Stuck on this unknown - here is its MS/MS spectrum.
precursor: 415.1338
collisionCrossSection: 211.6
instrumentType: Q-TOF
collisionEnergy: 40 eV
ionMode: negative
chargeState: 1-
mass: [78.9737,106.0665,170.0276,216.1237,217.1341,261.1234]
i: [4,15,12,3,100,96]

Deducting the [M-H]- adduct from the precursor gives 415.1338 + 1.0073 = 416.1411 Da.
Of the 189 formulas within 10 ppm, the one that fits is C21H24N2O5S (+1.2 ppm, RDBE 11).
The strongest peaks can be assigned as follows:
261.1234 C14H17N2O3-, loss of C7H6O2S
217.1341 C13H17N2O-, loss of C8H6O4S
170.0276 C7H8NO2S-, loss of C14H15NO3
106.0665 C7H8N-, loss of C14H15NO5S
78.9737 HNO2S-, loss of C21H22NO3
Parts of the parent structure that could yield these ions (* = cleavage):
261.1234 *N1CCC(C(=O)Nc2ccc(C(=O)O)c(C)c2)CC1
217.1341 *c1ccc(NC(=O)C2CCN(*)CC2)cc1C
170.0276 *N(*)S(=O)(=O)Cc1ccccc1
106.0665 *Nc1ccc(*)c(C)c1
Here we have 2-methyl-4-(1-phenylmethanesulfonylpiperidine-4-amido)benzoic acid, C21H24N2O5S, whose SMILES is Cc1cc(NC(=O)C2CCN(S(=O)(=O)Cc3ccccc3)CC2)ccc1C(=O)O.
